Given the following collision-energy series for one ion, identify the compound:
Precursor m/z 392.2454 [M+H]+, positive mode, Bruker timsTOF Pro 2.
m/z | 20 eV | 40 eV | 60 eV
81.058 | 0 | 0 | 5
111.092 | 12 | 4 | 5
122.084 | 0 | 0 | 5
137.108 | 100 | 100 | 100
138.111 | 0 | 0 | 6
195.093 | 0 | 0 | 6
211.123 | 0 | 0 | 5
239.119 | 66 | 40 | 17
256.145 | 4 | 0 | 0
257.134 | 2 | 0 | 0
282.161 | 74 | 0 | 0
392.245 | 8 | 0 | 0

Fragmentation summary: 282.161 C17H20N3O+, 239.119 C15H15N2O+, 137.108 C8H13N2+, 111.092 C6H11N2+
Predicted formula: C23H29N5O
Identify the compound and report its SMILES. c1ccc(-n2nc(C(=O)NC(C)c3c(C)nn(C)c3C)c3c2CCCCC3)cc1
